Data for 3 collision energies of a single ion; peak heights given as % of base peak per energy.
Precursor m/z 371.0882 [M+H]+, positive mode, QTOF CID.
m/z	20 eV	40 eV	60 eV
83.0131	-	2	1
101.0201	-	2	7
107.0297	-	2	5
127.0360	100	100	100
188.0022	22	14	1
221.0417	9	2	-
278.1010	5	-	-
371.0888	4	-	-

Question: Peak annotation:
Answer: 188.0022 C6H6NO4S+; 127.0360 C7H5F2+
Question: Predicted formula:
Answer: C16H16F2N2O4S
Question: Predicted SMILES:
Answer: Fc1ccc(CN(C(=O)c2coc(S(=O)(=O)NC)c2)C2CC2)c(F)c1
